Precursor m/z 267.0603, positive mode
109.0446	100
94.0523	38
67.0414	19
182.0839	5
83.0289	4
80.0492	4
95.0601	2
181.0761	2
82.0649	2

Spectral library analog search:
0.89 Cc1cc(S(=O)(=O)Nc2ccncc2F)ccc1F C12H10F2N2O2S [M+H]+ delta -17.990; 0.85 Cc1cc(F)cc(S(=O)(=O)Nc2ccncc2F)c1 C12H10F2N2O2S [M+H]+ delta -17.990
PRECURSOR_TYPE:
[M+H]+
Neutral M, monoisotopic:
266.0525
Determine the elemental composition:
C12H11FN2O2S
Diagnostic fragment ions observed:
109.0446 = fluorobenzyl
Structural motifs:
sulfonamide; benzene ring; pyridine; aryl fluoride
Exam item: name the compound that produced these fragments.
1-(4-fluorophenyl)-N-(pyridin-3-yl)methanesulfonamide
Elucidated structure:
c1cc(CS(=O)(=O)Nc2cccnc2)ccc1F
Which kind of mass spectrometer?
Orbitrap ID-X
CE:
NCE 60
